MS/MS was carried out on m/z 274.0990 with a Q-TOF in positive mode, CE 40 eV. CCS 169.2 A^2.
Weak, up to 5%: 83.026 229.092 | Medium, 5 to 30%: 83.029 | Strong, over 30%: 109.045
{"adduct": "[M+H]+", "formula": "C14H12FN3O2", "diagnostic_ions": "109.045 = fluorobenzyl", "rdbe": "10", "smiles": "c1cc(CNC(=O)c2ccc(C(N)=O)cn2)ccc1F"}
